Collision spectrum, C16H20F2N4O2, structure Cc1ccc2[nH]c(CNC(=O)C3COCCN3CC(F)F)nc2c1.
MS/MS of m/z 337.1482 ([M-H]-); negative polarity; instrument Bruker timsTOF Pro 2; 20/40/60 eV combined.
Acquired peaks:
-----
123.057;23%
153.067;26%
160.088;10%
184.088;12%
267.125;16%
297.136;20%
317.143;100%
337.149;54%
-----
Ion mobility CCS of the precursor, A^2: 179.1
